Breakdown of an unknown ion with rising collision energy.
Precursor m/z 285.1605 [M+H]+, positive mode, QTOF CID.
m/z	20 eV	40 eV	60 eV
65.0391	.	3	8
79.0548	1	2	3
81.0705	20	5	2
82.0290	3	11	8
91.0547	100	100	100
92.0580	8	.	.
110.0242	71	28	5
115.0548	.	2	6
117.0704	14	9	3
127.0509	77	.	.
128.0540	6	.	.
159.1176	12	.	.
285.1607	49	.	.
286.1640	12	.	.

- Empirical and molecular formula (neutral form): C17H20N2O2
- Proper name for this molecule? N-[(1-benzylcyclobutyl)methyl]-2-(1,2-oxazol-3-yl)acetamide
- Elucidated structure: O=C(Cc1ccon1)NCC1(Cc2ccccc2)CCC1
